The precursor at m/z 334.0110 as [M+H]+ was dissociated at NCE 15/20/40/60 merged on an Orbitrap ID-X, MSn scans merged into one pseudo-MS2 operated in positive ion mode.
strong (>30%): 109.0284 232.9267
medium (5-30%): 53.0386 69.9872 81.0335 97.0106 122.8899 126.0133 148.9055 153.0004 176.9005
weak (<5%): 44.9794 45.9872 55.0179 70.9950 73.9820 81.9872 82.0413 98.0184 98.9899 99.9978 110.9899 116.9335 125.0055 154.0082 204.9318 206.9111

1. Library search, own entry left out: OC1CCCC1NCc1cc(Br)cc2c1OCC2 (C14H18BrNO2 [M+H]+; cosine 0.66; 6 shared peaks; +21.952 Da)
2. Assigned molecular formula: C12H16BrNO3S
3. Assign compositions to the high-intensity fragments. 232.9267 C7H6BrO2S+, 176.9005 C4H2BrOS+, 153.0004 C7H5O2S+, 148.9055 C3H2BrS+, 126.0133 C6H6OS+, 97.0106 C5H5S+, 81.0335 C5H5O+, 53.0386 C4H5+
4. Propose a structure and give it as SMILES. Brc1sc(CNCC2CCOC2)c2c1OCCO2
